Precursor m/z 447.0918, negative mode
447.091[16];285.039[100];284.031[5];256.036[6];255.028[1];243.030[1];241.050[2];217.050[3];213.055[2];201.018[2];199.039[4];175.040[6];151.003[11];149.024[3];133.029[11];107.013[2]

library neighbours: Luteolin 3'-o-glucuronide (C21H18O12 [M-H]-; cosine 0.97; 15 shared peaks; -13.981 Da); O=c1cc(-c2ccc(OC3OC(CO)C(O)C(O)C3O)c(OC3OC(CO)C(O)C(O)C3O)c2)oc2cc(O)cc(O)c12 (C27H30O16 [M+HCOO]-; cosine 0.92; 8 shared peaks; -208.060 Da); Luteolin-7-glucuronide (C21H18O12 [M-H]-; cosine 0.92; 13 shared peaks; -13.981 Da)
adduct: [M-H]-
neutral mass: 448.1006
formula: C21H20O11
diagnostic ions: 151.003 = flavonoid A-ring RDA ion (1,3A-)
class: Flavonoids / Flavonoid glycosides
np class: Shikimates and Phenylpropanoids > Flavonoids
smiles: O=c1cc(-c2ccc(OC3OC(CO)C(O)C(O)C3O)c(O)c2)oc2cc(O)cc(O)c12
name: luteolin-4'-o-glucoside
instrument: Orbitrap ID-X
collision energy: NCE 20/30/60 merged
